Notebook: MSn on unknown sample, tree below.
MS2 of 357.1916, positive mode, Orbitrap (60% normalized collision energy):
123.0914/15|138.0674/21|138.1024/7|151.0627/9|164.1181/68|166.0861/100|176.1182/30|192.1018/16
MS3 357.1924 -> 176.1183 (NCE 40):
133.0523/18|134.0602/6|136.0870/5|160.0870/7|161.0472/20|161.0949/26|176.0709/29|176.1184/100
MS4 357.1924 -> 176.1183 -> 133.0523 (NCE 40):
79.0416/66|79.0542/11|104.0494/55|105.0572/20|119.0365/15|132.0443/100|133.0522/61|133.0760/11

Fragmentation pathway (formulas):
C19H25N4O3+ -(C9H11NO3)-> C10H14N3+
ADDUCT: [M+H]+
FORMULA: C19H24N4O3
NAME: 1-(3,5-dimethoxyphenyl)-3-[(4,6-dimethylpyrimidin-2-yl)(methyl)amino]pyrrolidin-2-one
SMILES: O(C)c1cc(OC)cc(N2CCC(N(C)c3nc(C)cc(C)n3)C2=O)c1
